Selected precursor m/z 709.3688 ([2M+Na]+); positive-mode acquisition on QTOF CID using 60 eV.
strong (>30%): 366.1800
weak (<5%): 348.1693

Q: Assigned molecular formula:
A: C19H25N3O3
Q: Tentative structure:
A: Cc1cc(C(=O)NC2(CO)CCOCC2)nn1-c1cc(C)cc(C)c1
